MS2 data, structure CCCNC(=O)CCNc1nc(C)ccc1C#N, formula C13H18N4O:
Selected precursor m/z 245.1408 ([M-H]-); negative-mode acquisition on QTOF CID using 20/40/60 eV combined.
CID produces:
minor (up to 5%): 90.0354, 91.0309, 107.0629, 117.0468, 142.0421 | intermediate (5 to 30%): 144.0561, 245.1395 | dominant (over 30%): 100.0763, 132.0570
CCS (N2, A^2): 159.6
